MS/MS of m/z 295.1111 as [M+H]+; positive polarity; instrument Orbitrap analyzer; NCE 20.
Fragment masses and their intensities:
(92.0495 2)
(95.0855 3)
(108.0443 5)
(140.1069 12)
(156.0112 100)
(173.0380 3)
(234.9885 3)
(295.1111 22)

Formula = C14H18N2O3S
Smiles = O=C(NS(=O)(=O)Cc1cccnc1)C1CCC2CC2C1
